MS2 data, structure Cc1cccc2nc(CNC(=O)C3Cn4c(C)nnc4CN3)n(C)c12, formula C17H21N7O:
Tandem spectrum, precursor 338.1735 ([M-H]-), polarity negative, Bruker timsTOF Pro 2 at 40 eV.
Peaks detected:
- Abundant [over 30%]: 95.049 108.057 [C5H6N3-] 135.067 [C6H7N4-] 137.083 [C6H9N4-] 145.077 [C9H9N2-]
- Less abundant [5 to 30%]: 82.042 [C3H4N3-] 96.057 [C4H6N3-] 107.038 [C4H3N4-] 109.052 [C4H5N4-] 111.067 [C4H7N4-] 116.051 [C8H6N-] 123.066 [C5H7N4-] 144.069 [C9H8N2-] 159.092 [C10H11N2-] 243.125 [C13H15N4O-]
- Low abundance [up to 5%]: 163.060 [C7H7N4O-]
Collision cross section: 188.8
